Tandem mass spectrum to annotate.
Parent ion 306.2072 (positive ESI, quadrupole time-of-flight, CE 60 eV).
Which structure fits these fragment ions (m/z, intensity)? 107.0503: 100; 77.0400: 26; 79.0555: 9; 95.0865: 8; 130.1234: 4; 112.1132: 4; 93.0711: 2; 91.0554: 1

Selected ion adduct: [M+H]+. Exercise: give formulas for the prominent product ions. 130.1234 C7H16NO+; 112.1132 C7H14N+; 107.0503 C7H7O+; 95.0865 C7H11+; 79.0555 C6H7+; 77.0400 C6H5+. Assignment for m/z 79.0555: C6H7+. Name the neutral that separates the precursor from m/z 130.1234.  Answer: C11H12O2. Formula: C18H27NO3. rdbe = 6. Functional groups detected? amide; alcohol; benzene ring; piperidine. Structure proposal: CC(C)Oc1cccc(CC(=O)N2CCC(CO)CC2C)c1. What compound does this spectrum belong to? 1-[(2S,4S)-4-(hydroxymethyl)-2-methylpiperidin-1-yl]-2-[3-(propan-2-yloxy)phenyl]ethan-1-one.
